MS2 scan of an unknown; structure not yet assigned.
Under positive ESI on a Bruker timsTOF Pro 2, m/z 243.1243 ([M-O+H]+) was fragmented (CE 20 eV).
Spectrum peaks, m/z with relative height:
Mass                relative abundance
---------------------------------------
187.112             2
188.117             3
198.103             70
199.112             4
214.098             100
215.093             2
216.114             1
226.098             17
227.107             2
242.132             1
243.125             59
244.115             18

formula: C13H14N4O2
rdbe: 9
groups: lactam, pyridine, piperazine, pyrimidine
smiles: Cc1ccc2nc(N3CCNC(=O)C3)cc(=O)n2c1
